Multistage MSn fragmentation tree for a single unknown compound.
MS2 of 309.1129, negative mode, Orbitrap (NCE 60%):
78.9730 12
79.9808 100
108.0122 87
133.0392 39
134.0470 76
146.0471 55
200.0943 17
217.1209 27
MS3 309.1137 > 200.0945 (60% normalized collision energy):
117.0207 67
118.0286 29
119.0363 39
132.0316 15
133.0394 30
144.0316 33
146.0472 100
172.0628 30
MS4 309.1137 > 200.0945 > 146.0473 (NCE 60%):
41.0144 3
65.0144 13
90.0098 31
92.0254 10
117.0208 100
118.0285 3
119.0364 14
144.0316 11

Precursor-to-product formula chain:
C12H17N6O2S- -(C2H7NO2S)-> C10H10N5- -(C4H6)-> C6H4N5-
1. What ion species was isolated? [M-H]-
2. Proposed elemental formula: C12H18N6O2S
3. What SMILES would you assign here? CCS(=O)(=O)NC1CCN(c2ncnc3nc[nH]c23)CC1
